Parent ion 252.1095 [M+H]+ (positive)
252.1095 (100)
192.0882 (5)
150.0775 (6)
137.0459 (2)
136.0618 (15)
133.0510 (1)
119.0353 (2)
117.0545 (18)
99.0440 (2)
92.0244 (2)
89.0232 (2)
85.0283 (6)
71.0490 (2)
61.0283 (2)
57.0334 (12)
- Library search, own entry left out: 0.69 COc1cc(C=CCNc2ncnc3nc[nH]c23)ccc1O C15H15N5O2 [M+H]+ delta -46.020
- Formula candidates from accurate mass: C10H13N5O3 (+1.5 ppm), C8H15F2N5S (+2.4 ppm), C7H14FN5O4 (-3.0 ppm), C10H21NO2S2 (+3.4 ppm)
- what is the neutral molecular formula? C10H13N5O3
- Diagnostic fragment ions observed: 136.0618 = protonated adenine
- Hydrogen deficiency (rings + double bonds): 7
- Deduced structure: COC(=O)C(O)CCn1cnc2c(N)ncnc21
- MS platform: Orbitrap ID-X, MSn scans merged into one pseudo-MS2
- CE: merged NCE 15/20/40/60
